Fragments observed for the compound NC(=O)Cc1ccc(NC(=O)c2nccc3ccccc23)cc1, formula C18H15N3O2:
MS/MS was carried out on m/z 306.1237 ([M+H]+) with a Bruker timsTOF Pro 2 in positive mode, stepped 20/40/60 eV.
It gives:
- >30%: 128.0501 [C9H6N+]
- 5-30%: 101.0394 [C8H5+],156.0454 [C10H6NO+],174.0556,288.1142 [C18H14N3O+],306.1241 [C18H16N3O2+]
- <5%: 261.1028 [C17H13N2O+]
CCS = 167.7
